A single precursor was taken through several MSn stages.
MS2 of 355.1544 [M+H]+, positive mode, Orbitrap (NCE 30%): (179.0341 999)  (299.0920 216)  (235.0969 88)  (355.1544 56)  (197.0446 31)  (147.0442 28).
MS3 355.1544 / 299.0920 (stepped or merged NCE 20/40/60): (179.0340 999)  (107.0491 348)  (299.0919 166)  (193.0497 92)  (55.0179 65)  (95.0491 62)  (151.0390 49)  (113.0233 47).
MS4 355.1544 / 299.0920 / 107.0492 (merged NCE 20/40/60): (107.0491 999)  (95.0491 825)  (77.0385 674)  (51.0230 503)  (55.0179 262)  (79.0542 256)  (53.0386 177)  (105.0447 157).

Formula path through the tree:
C21H23O5+, minus C4H8 gives C17H15O5+, minus C10H8O4 gives C7H7O+
formula: C21H22O5
smiles: COc1cc(O)c(CC=C(C)C)c2c1C(=O)CC(c1ccc(O)cc1)O2
name: Isoxanthohumol(Sophora)
